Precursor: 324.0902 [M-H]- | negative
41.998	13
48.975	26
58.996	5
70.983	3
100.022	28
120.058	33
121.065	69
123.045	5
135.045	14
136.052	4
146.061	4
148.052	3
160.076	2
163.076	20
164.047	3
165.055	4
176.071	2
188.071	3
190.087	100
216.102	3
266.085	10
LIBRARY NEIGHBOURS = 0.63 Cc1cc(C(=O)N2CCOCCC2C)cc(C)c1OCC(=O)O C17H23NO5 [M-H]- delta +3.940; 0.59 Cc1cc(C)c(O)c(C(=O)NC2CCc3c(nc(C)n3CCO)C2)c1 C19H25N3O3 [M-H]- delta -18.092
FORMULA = C15H19NO5S
PRECURSOR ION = C15H18NO5S-
FRAGMENTS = 190.087 C11H12NO2-, 121.065 C8H9O-, 120.058 C8H8O-
DIAGNOSTIC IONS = 41.998 = cyanate
RDBE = 7
SMILES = Cc1cc(C(=O)N2CC[S+]([O-])CC2)cc(C)c1OCC(=O)O
INSTRUMENT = Orbitrap ID-X
COLLISION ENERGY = 60% (normalized)
